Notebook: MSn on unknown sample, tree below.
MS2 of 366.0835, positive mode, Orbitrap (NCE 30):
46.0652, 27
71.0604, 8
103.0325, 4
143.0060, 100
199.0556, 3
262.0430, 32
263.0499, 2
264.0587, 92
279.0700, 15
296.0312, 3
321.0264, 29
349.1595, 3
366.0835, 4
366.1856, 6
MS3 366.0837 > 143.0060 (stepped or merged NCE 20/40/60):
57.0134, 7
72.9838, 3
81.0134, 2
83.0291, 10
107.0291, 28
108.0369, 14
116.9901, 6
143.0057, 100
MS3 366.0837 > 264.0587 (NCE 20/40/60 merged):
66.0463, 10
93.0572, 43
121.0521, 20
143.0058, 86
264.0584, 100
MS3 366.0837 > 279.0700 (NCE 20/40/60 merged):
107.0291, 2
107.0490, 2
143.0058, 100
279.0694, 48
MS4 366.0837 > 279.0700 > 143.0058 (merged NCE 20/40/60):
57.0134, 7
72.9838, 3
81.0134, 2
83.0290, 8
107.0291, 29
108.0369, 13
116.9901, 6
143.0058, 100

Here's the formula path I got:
C17H18ClFN3OS+ -(C10H13N3OS)-> C7H5ClF+
C17H18ClFN3OS+ -(C3H6N2S)-> C14H12ClFNO+
C17H18ClFN3OS+ -(C3H5NS)-> C14H13ClFN2O+ -(C7H8N2O)-> C7H5ClF+
1. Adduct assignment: [M+H]+
2. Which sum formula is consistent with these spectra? C17H17ClFN3OS
3. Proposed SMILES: CCNC(=S)NN=Cc1cccc(OCc2c(F)cccc2Cl)c1
